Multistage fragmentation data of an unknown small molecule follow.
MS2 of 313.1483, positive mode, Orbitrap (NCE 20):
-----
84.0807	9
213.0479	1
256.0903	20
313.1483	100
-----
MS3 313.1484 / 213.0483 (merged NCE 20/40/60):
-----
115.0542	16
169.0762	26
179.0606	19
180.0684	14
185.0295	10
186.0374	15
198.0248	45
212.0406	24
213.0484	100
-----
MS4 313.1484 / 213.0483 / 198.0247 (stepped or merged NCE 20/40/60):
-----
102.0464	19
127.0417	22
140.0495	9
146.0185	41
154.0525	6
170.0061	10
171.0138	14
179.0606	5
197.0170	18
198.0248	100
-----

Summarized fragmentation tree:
C17H21N4S+, minus C5H12N2 gives C12H9N2S+, minus CH3 gives C11H6N2S+
Adduct	[M+H]+
Formula	C17H20N4S
Class	Organoheterocyclic compounds > Benzodiazepines
Smiles	Cc1cc2c(s1)Nc1ccccc1N=C2N1CCN(C)CC1
Name	olanzapine
